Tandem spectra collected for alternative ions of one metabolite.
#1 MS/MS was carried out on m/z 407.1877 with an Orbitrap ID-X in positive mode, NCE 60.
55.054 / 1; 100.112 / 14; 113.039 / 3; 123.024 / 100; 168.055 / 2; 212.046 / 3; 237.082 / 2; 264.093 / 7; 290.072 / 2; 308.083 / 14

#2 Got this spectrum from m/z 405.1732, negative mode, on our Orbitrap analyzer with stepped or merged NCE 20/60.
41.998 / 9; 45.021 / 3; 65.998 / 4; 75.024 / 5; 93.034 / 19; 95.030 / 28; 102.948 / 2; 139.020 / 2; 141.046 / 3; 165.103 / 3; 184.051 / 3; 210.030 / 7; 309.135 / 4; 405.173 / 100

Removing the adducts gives 406.1804 from 407.1877 as [M+H]+, 406.1805 from 405.1732 as [M-H]-.
{"formula": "C23H23FN4O2", "fragments": "from the [M+H]+ precursor, 308.083 C17H11FN3O2+, 264.093 C16H11FN3+, 123.024 C7H4FO+, 100.112 C6H14N+", "smiles": "O=C(Nc1c(C(=O)N2CCCCCC2)cnn1-c1ccccc1)c1cccc(F)c1"}
